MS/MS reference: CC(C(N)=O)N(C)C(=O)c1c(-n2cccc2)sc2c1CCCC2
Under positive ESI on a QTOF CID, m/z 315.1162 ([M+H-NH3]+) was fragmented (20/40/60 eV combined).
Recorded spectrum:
135.0274:2[C8H7S+] 154.0663:3 167.0742:3 168.0818:8 169.0879:5 174.0384:3[C10H8NS+] 187.0458:3[C11H9NS+] 202.0696:14[C12H12NS+] 203.0658:2[C11H11N2S+] 230.0650:100[C13H12NOS+] 315.1169:4[C17H19N2O2S+]
CCS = 169.4
